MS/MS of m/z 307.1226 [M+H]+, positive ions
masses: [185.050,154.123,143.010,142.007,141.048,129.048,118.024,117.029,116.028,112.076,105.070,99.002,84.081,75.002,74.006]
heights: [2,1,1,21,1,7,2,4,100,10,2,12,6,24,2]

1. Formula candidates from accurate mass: C14H18N4O2S (+0.9 ppm), C21H19Cl (-7.2 ppm), C14H15FN4O3 (+8.2 ppm); 42 CHNOPSFCl formulas within 10 ppm
2. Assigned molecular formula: C14H18N4O2S
3. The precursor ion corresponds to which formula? C14H19N4O2S+
4. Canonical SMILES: c1(OCCNC(=O)Nc2nnc(C)s2)c(C)cccc1C
5. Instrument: Bruker timsTOF Pro 2
6. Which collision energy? 40 eV
7. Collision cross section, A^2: 252.3
